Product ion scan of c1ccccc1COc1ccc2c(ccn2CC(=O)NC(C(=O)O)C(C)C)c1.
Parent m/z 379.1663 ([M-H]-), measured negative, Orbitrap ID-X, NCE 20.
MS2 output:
**> 30 %** 116.0708 / 244.1200 / 288.1096 / 379.1640
**5–30 %** 131.0367 / 144.0444 / 147.0315 / 222.0909 / 276.1098 / 335.1746
**≤ 5 %** 160.0391 / 243.1122
